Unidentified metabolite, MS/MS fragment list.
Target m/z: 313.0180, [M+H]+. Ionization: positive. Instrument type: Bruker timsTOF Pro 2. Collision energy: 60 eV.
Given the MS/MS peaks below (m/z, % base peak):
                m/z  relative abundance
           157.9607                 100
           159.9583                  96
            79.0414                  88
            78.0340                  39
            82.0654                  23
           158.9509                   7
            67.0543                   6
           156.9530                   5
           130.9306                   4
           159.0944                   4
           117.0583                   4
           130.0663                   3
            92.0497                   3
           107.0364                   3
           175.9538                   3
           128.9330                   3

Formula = C12H13BrN2O3
Smiles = O=C(O)C1CCN(C(=O)c2ccncc2Br)CC1
